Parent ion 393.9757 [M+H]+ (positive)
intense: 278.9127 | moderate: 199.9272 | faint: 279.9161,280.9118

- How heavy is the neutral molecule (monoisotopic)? 392.9682
- What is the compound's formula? C13H13BrFNO5S
- Annotated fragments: 278.9127 C8H5BrFO3S+, 199.9272 C7H2BrFO+
- 2D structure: CS(=O)(=O)c1cc(Br)cc(C(=O)N2CCC(C(=O)O)C2)c1F
- Title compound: 1-(5-bromo-2-fluoro-3-methanesulfonylbenzoyl)pyrrolidine-3-carboxylic acid
- Instrument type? Bruker timsTOF Pro 2
- Energy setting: 40 eV
- Collision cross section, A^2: 180.5
